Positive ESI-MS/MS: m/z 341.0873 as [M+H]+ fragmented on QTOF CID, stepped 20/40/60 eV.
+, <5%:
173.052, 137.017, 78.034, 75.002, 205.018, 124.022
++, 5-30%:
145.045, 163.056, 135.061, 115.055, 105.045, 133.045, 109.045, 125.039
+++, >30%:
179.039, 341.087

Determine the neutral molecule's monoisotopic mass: 340.0794
Identify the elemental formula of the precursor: C17H14FN4OS+
Annotate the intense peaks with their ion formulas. 179.039 C7H7N4S+, 163.056 C10H8FO+, 145.045 C10H6F+, 135.061 C9H8F+, 115.055 C9H7+
Fragment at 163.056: C10H8FO+
The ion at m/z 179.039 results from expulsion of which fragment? C10H7FO
Peaks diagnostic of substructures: 109.045 = fluorobenzyl
Give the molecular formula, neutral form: C17H13FN4OS
RDB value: 13
What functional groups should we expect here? amide, benzene ring, pyridine, aryl fluoride
What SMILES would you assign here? O=C(Nc1nnc(-c2ccccn2)s1)C1CC1c1ccc(F)cc1
